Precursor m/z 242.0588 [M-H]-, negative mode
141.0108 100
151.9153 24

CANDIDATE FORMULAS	C11H14ClNO3 (-0.6 ppm), C9H10FN3O4 (+2.2 ppm), C10H6FN7 (-3.3 ppm); 11 CHNOPSFCl formulas within 5 ppm
FORMULA	C11H14ClNO3
FRAGMENTS	141.0108 C7H6ClO-
SMILES	N(O)C(=O)CCCOc1ccc(Cl)cc1C
NAME	Droxinostat
INSTRUMENT	Orbitrap ID-X
COLLISION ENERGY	60% (normalized)
